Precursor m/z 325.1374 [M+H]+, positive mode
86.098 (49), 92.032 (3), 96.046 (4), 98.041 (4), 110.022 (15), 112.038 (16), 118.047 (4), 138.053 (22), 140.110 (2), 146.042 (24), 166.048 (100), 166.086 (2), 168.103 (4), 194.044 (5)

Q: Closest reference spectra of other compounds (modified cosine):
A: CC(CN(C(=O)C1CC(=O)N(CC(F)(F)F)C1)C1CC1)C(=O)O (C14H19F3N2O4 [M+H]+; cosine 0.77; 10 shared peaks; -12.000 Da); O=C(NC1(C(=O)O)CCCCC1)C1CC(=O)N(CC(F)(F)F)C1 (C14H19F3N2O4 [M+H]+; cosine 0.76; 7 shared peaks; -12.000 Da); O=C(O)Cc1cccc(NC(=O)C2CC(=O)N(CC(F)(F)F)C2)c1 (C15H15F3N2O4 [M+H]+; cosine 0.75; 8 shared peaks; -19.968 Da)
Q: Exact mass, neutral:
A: 324.1297
Q: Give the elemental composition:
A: C13H19F3N2O4
Q: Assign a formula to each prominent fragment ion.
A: 166.048 C6H7F3NO+; 138.053 C5H7F3N+; 86.098 C5H12N+
Q: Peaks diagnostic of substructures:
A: 86.098 = leucine/isoleucine immonium
Q: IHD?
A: 4
Q: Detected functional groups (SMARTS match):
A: carboxylic acid; amide; lactam; trifluoromethyl
Q: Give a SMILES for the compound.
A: CC(C)CC(NC(=O)C1CC(=O)N(CC(F)(F)F)C1)C(=O)O
Q: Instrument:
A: Bruker timsTOF Pro 2
Q: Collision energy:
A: 40 eV
Q: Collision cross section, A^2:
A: 176.3
